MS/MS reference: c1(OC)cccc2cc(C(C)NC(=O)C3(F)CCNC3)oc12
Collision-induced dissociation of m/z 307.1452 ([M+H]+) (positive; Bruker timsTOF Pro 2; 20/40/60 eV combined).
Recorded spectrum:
91.054 11
104.060 4
115.055 8
117.070 3
131.050 5
132.057 10
133.078 4
144.057 4
147.081 4
160.053 11
175.076 100
307.146 3
Collision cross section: 171.7
